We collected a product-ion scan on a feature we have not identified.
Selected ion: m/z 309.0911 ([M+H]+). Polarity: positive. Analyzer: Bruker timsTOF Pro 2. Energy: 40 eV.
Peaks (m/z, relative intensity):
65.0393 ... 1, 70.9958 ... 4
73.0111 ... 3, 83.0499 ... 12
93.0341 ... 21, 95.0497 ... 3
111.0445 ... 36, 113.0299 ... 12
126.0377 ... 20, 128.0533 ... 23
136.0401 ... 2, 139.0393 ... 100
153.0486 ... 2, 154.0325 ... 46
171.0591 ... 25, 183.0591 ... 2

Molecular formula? C14H16N2O4S. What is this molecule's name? 5-{[(2-ethyl-4-methyl-1,3-thiazol-5-yl)formamido]methyl}-3-methylfuran-2-carboxylic acid. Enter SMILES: O=C(O)c1oc(CNC(=O)c2sc(CC)nc2C)cc1C.
